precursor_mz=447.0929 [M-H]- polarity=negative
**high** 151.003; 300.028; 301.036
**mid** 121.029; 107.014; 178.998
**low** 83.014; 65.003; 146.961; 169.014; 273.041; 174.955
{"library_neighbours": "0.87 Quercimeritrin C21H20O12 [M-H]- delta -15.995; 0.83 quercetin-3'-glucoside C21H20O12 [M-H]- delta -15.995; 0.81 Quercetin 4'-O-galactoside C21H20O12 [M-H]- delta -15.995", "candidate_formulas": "C21H20O11 (-0.9 ppm), C18H12N10O5 (+2.1 ppm), C22H24O6S2 (-2.8 ppm), C12H25ClF3N2O8P (+2.8 ppm), C15H26Cl2N2O9 (-3.0 ppm); 170 CHNOPSFCl formulas within 5 ppm", "formula": "C21H20O11", "name": "Vincetoxicoside B", "smiles": "CC1OC(Oc2cc(O)c3c(=O)c(O)c(-c4ccc(O)c(O)c4)oc3c2)C(O)C(O)C1O", "reported_from": "Hypericum japonicum, Arabidopsis thaliana", "instrument": "Orbitrap ID-X", "collision_energy": "NCE 60%"}
